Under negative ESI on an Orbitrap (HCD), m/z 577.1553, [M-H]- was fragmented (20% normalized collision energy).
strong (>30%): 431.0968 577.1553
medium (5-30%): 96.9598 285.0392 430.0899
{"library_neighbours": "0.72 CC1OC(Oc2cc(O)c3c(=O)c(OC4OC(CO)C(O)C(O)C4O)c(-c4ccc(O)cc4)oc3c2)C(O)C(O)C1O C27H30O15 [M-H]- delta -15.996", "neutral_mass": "578.1636", "formula": "C27H30O14", "fragments": "431.0968 C21H19O10-, 430.0899 C21H18O10-, 285.0392 C15H9O6-", "neutral_losses": "C6H10O4 (an anhydro-deoxyhexose) to 431.0968", "groups": "phenol, alcohol, glycoside, benzene ring", "smiles": "CC1OC(Oc2cc(O)c3c(=O)c(OC4OC(C)C(O)C(O)C4O)c(-c4ccc(O)cc4)oc3c2)C(O)C(O)C1O", "name": "Kaempferitrin"}
